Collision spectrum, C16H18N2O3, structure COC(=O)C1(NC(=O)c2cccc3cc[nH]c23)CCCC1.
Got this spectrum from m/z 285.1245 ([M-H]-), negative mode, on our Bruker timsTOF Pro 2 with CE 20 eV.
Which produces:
116.051:16[C8H6N-] 141.046:49[C9H5N2-] 209.109:100[C14H13N2-] 225.103:8[C14H13N2O-] 253.098:75[C15H13N2O2-] 285.124:3[C16H17N2O3-]
